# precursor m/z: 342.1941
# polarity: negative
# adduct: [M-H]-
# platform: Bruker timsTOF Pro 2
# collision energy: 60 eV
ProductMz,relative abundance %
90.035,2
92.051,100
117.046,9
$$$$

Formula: C18H25N5O2
Fragments: 117.046 C7H5N2-; 92.051 C6H6N-
Smiles: c1(C2CCC2)[nH]ccc1C(=O)NCC1CC(c2nncn2C)CC1O
